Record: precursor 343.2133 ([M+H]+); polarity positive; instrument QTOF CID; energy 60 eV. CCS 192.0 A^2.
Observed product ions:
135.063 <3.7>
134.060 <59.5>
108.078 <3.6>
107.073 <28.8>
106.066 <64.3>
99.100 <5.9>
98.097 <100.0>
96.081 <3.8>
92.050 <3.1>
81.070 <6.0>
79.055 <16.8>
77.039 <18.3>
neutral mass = 342.2056
precursor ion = C19H27N4O2+
fragments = 134.060 C8H8NO+, 107.073 C7H9N+, 106.066 C7H8N+, 98.097 C6H12N+, 77.039 C6H5+
formula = C19H26N4O2
rdbe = 9
groups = amide, pyridine
smiles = Cc1ccc(CC(=O)N2CCCCCC2c2noc(C(C)C)n2)cn1
name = 2-(6-methylpyridin-3-yl)-1-{2-[5-(propan-2-yl)-1,2,4-oxadiazol-3-yl]azepan-1-yl}ethan-1-one
